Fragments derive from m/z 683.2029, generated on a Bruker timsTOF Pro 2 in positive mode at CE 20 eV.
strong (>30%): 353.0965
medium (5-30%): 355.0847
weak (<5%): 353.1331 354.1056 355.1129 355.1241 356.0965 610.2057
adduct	[2M+Na]+
formula	C14H22N2O3S2
precursor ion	C28H44N4NaO6S4+
